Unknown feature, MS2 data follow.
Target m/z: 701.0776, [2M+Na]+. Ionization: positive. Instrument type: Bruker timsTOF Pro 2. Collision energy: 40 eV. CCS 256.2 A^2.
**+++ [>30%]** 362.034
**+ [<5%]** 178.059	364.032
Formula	C14H14ClN3O3S
Smiles	O=C(CSc1ccccc1Cl)Nc1nnc(C2CCCO2)o1
